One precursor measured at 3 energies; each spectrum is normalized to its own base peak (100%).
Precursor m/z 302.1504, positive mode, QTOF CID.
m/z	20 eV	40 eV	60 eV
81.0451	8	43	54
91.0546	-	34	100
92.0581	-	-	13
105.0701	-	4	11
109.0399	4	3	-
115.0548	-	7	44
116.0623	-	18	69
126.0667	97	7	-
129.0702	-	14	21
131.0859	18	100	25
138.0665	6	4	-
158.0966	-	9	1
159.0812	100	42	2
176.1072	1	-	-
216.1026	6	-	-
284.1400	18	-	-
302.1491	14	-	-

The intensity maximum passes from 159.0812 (C11H11O+) at low energy to 91.0546 (C7H7+) at high energy.
ADDUCT: [M+H]+
FRAGMENTS: 284.1400 C16H18N3O2+, 159.0812 C11H11O+, 131.0859 C10H11+, 129.0702 C10H9+, 126.0667 C5H8N3O+, 116.0623 C9H8+, 115.0548 C9H7+, 105.0701 C8H9+
FORMULA: C16H19N3O3
SMILES: Cc1cccc(CC(CNC(=O)Cn2cccn2)C(=O)O)c1
NAME: 2-[(3-methylphenyl)methyl]-3-[2-(1H-pyrazol-1-yl)acetamido]propanoic acid
